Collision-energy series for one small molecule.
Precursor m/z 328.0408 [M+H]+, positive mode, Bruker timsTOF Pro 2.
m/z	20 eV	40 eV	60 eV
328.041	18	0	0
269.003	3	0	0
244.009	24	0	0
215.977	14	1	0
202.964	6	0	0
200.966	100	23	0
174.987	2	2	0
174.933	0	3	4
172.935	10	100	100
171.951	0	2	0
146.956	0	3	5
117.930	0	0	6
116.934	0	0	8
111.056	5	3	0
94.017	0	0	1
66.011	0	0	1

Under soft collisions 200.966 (C6H6BrN2O+) leads; under hard collisions 172.935 (C4H2BrN2O+) leads.
Fragment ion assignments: 244.009 C8H11BrN3O+, 215.977 C6H7BrN3O+, 200.966 C6H6BrN2O+, 172.935 C4H2BrN2O+. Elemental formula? C11H14BrN5O2. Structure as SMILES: CCn1ncc(Br)c1C(=O)NC(C)c1noc(C)n1.
